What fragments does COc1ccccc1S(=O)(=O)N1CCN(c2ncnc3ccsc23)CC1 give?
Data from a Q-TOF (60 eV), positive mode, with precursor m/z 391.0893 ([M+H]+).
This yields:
136.0098  100 C6H4N2S+ | 164.0289  81 C7H6N3S+ | 165.0365  74 | 178.0445  45 C8H8N3S+ | 219.0710  23 C10H11N4S+ | 151.0320  14 | 152.0300  13 | 192.0601  9 C9H10N3S+ | 150.0256  8 | 159.0677  7 | 176.0291  6 C8H6N3S+ | 187.0988  6
CCS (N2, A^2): 185.1
